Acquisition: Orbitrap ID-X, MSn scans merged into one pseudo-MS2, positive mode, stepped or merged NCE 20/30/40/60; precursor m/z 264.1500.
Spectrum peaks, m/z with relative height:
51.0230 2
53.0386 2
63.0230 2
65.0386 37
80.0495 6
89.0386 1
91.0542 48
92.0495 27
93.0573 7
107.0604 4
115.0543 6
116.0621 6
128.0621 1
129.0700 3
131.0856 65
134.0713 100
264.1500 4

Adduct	[M+H]+
Formula	C17H17N3
Precursor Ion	C17H18N3+
Diagnostic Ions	91.0542 = benzyl/tropylium
Smiles	c1ccc2c(c1)CCCC2Nc1nc2ccccc2[nH]1
